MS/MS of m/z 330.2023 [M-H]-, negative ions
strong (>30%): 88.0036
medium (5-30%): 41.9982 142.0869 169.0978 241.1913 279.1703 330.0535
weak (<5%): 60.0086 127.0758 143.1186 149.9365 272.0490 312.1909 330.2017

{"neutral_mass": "331.2107", "candidate_formulas": "C15H29N3O5 (-3.5 ppm), C11H25F4N7 (-3.6 ppm), C11H25N9O3 (+4.7 ppm); 8 CHNOPSFCl formulas within 5 ppm", "formula": "C15H29N3O5", "fragments": "279.1703 C15H23N2O3-; 241.1913 C13H25N2O2-; 169.0978 C8H13N2O2-; 142.0869 C7H12NO2-; 88.0036 C2H2NO3-; 60.0086 CH2NO2-; 41.9982 CNO-", "class": "Alcohols and polyols", "smiles": "CNC(=O)C(NC(=O)C(CC(C)C)C(O)C(=O)NO)C(C)(C)C", "name": "Marimastat", "instrument": "Orbitrap ID-X", "collision_energy": "NCE 30%"}
